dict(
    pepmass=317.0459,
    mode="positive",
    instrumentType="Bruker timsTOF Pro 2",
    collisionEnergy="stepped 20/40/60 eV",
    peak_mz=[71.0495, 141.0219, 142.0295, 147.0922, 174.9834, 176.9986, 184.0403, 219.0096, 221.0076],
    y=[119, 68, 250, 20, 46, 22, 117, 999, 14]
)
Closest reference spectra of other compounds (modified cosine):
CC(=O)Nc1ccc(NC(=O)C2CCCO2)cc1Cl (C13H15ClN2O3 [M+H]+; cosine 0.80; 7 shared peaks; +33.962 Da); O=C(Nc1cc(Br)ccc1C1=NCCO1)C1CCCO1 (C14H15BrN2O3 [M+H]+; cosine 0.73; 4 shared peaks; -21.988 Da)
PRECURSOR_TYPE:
[M+H]+
Formula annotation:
C13H14Cl2N2O3
What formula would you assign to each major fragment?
219.0096 C8H9Cl2N2O+; 184.0403 C11H6NO2+; 174.9834 C6H5Cl2N2+; 141.0219 C6H6ClN2+; 71.0495 C4H7O+
Which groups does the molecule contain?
amide; benzene ring; aryl chloride
Predicted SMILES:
CC(=O)Nc1cc(Cl)c(NC(=O)C2CCCO2)c(Cl)c1
